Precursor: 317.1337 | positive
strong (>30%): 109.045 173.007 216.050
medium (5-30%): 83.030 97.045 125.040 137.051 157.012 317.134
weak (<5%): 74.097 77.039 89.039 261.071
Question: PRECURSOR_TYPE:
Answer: [M+H]+
Question: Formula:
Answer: C14H21FN2O3S
Question: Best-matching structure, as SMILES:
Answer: CCC(C)NC(=O)C(C)NS(=O)(=O)c1ccc(C)cc1F
Question: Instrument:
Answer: Bruker timsTOF Pro 2
Question: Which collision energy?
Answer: stepped 20/40/60 eV
Question: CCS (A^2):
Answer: 173.3
